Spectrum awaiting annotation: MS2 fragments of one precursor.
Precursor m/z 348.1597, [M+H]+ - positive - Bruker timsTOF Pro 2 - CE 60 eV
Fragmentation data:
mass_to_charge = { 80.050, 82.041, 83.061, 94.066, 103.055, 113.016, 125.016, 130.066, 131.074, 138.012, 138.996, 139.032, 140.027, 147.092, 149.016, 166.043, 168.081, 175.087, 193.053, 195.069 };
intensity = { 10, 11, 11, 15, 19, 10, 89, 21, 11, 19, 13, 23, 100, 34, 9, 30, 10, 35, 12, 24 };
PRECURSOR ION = C17H23ClN5O+
FORMULA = C17H22ClN5O
RDBE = 9
SMILES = CC(C)(C)n1cc(CN2CCNC(=O)C2c2ccccc2Cl)nn1
